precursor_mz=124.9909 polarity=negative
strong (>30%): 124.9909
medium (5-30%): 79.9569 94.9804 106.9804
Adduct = [M-H]-
Formula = C2H6O4S
Fragments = 106.9804 C2H3O3S-, 94.9804 CH3O3S-, 79.9569 O3S-
Class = Organic acids and derivatives > Organic sulfonic acids and derivatives > Organosulfonic acids and derivatives
Name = Isethionic acid
Smiles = O=S(=O)(O)CCO
Instrument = Orbitrap ID-X
Collision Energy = 20% (normalized)
